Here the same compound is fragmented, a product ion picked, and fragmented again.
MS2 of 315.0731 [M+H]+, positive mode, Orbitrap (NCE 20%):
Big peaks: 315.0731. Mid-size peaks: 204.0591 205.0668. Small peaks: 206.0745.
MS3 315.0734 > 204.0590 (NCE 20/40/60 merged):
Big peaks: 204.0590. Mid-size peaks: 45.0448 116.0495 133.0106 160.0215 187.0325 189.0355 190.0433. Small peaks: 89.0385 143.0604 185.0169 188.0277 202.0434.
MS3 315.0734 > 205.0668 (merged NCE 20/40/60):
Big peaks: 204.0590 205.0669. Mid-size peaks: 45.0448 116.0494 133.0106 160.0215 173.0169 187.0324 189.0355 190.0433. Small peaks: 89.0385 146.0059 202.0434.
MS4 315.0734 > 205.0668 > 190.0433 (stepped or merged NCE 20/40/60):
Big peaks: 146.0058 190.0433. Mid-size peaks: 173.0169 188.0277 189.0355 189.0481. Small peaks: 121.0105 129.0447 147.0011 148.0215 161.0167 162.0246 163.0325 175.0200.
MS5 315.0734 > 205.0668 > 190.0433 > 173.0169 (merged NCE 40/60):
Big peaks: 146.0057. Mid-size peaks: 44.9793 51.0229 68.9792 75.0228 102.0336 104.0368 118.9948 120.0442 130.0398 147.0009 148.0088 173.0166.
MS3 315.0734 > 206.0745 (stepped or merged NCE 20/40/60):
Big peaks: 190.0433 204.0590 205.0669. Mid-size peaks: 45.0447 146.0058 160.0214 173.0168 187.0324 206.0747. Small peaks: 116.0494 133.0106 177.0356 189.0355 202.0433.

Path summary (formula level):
C15H15N4S2+ -(C5H5NS)-> C10H10N3S+
C15H15N4S2+ -(C5H4NS)-> C10H11N3S+ -(CH3)-> C9H8N3S+ -(H3N)-> C9H5N2S+
C15H15N4S2+ -(C5H3NS)-> C10H12N3S+
From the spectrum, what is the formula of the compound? C15H14N4S2. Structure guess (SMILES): C(=NNc1ncnc2sc3c(c12)CCCC3)c1cccs1.
